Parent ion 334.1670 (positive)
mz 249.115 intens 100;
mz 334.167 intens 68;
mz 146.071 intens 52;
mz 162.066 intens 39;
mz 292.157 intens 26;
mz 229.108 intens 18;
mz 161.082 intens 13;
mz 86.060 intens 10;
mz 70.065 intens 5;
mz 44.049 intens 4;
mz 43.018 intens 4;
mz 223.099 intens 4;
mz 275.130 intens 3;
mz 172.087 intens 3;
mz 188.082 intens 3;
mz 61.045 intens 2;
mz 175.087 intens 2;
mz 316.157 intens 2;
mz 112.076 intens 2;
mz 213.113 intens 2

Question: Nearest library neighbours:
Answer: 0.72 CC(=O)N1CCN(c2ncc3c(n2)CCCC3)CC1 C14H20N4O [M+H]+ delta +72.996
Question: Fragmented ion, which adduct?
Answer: [M+H]+
Question: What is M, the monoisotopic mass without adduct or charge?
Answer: 333.1601
Question: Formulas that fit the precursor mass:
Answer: C13H24ClF4N3 (+0.7 ppm), C16H20FN5O2 (-1.1 ppm), C17H24N3O2P (-2.7 ppm), C15H27NO5S (-3.8 ppm); 19 CHNOPSFCl formulas within 5 ppm
Question: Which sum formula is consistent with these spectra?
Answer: C16H20FN5O2
Question: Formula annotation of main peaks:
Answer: 292.157 C14H19FN5O+, 249.115 C12H14FN4O+, 229.108 C12H13N4O+, 161.082 C8H9N4+, 146.071 C8H8N3+
Question: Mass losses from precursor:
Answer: C2H2O (ketene) to 292.157
Question: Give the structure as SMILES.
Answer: N1(C(C)=O)CCN(c2cc(-c3noc(C(C)(C)F)n3)ccn2)CC1
Question: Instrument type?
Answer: Orbitrap ID-X
Question: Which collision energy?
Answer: NCE 20/45/60 merged
